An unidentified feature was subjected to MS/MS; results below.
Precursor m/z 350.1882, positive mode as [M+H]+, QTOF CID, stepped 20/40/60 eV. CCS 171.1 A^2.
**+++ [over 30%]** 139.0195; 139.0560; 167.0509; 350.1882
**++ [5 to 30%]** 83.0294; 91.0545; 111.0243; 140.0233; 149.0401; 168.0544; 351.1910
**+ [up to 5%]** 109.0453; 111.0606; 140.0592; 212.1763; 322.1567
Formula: C18H24FN3O3
Smiles: CCOc1c(F)cccc1C(=O)N1CCC2C(C1)NC(=O)N2C(C)C
